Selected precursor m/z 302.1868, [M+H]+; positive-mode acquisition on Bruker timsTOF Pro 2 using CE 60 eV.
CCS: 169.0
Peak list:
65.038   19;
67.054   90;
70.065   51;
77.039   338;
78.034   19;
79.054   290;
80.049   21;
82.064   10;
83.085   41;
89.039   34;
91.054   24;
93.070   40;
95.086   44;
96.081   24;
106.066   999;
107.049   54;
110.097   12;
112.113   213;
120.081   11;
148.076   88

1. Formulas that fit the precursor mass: C9H25ClFN7O (+0.7 ppm), C17H23N3O2 (+1.6 ppm), C14H27ClF3N (+3.7 ppm), C12H23F4N3O (+6.0 ppm); 15 CHNOPSFCl formulas within 10 ppm
2. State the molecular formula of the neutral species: C17H23N3O2
3. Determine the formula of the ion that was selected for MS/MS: C17H24N3O2+
4. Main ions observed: 148.076 C9H10NO+; 112.113 C7H14N+; 107.049 C7H7O+; 106.066 C7H8N+; 79.054 C6H7+; 77.039 C6H5+; 70.065 C4H8N+; 67.054 C5H7+
5. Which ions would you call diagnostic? 77.039 = phenyl
6. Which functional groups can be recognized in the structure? amide; urea; benzene ring; piperidine
7. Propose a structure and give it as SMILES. C=CC1CCN(C(=O)NCc2cccc(NC(C)=O)c2)CC1
